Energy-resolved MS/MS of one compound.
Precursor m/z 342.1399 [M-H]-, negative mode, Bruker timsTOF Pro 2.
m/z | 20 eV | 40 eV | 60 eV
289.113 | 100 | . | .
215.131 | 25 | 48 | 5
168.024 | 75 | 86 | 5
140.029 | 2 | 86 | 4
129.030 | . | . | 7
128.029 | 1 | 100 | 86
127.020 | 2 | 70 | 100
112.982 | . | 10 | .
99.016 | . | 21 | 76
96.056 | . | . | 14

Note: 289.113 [C14H17N4OS-] is the top peak at low CE, replaced by 127.020 [C9H3O-] once the energy is high.
Major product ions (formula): 289.113 C14H17N4OS-; 168.024 C6H6N3OS-; 140.029 C5H6N3S-; 128.029 C4H6N3S-; 127.020 C9H3O-; 96.056 C4H6N3-. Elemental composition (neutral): C17H21N5OS. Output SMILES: C(C)c1nnc(SCC(=O)N(CCC#N)c2cc(C)cc(C)c2)[nH]1.
